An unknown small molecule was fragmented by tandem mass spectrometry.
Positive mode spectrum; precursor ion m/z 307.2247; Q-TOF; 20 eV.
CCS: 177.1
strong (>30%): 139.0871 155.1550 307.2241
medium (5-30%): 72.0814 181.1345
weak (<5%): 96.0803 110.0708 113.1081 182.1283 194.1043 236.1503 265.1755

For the [M+H]+ case the neutral comes to 307.2247 - 1.0073 = 306.2174 Da.
The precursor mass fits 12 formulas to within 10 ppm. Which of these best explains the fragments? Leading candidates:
C15H26N6O +2.0 ppm, 100%
C13H31N4O2P -3.4 ppm, 38%
C14H30N2O5 +6.4 ppm, 39%
Formula C15H26N6O matches the most product ion signal (+2.0 ppm, 6 rings plus double bonds).
Here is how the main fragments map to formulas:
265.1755 C12H21N6O+, loss of C3H6
181.1345 C10H17N2O+, loss of C5H10N4
155.1550 C9H19N2+, loss of C6H8N4O
139.0871 C7H11N2O+, loss of C8H16N4
113.1081 C6H13N2+, loss of C9H14N4O
72.0814 C4H10N+, loss of C11H17N5O
Substructures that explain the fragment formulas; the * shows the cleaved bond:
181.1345 *C(=O)N1CC(N2CCCC2)CC1C
155.1550 *N1CC(N2CCCC2)CC1C
139.0871 *CNC(=O)N1CC(*)CC1C
72.0814 *N1CCCC1
The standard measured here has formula C15H26N6O and structure CCn1ncc(CNC(=O)N2CC(N3CCCC3)CC2C)n1.
